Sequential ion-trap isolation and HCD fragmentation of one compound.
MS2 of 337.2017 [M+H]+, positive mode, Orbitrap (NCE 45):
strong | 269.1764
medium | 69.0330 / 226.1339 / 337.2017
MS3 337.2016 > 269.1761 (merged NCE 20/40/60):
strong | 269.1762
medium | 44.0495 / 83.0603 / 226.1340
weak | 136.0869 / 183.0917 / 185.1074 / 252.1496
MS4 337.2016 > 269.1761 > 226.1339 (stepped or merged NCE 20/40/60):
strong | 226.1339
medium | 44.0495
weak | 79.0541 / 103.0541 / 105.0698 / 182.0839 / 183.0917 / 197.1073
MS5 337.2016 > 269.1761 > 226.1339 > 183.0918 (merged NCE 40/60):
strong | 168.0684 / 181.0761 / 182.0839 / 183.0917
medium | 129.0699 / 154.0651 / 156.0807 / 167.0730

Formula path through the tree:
C20H25N4O+ -(C4H4O)-> C16H21N4+ -(C2H5N)-> C14H16N3+ -(C2H5N)-> C12H11N2+
- Assigned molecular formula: C20H24N4O
- SMILES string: n1nc(N2CCN(C(=O)C3CC3)CC2)ccc1-c1ccc(C)cc1C
